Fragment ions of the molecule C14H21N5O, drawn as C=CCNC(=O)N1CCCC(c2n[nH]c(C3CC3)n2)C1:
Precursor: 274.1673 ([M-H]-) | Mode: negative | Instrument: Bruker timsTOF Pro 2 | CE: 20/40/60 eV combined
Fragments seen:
Peak m/z  intensity %
191.130  100
189.115  5
122.071  10
121.066  13
CCS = 168.1
